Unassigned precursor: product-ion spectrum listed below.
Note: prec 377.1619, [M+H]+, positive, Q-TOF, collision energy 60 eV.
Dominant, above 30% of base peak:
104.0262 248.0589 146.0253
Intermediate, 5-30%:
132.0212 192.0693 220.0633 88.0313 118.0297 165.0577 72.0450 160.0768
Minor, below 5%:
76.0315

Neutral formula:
C21H20N4O3
Substance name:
4-{5-[4-(cyclopropylcarbamoyl)phenyl]-1,2,4-oxadiazol-3-yl}-N,N-dimethylbenzamide
Annotated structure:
CN(C)C(=O)c1ccc(-c2noc(-c3ccc(C(=O)NC4CC4)cc3)n2)cc1
